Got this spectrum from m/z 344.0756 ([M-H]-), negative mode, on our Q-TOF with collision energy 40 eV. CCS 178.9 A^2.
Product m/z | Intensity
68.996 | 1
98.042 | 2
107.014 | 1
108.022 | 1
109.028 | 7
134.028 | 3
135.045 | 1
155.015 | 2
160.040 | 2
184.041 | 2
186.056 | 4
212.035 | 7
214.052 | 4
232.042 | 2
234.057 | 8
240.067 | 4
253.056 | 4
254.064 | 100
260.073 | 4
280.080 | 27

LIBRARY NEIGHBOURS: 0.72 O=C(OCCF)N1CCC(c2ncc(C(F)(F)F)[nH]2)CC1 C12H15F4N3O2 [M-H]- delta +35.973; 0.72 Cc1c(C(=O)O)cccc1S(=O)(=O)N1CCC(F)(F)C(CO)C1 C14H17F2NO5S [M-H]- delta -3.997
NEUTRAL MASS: 345.0824
FORMULA: C15H14F3NO5
SMILES: c1cc2c(cc1C(=O)N1CCC(C(=O)O)(C(F)(F)F)C1)OCCO2
